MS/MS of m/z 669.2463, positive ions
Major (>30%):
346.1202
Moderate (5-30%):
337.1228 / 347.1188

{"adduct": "[2M+Na]+", "formula": "C17H22ClNO3", "instrument": "Bruker timsTOF Pro 2", "collision_energy": "60 eV", "ccs": "266.7"}
